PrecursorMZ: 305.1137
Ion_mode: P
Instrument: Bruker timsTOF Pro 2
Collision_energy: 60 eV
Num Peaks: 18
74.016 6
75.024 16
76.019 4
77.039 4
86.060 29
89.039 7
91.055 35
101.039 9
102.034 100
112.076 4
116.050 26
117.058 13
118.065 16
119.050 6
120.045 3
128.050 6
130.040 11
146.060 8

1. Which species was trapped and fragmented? [M+H]+
2. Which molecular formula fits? C15H16N2O5
3. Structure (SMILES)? CC(Oc1cccc(C#N)c1)C(=O)N1CCOCC1C(=O)O
4. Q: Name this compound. 4-[2-(3-cyanophenoxy)propanoyl]morpholine-3-carboxylic acid
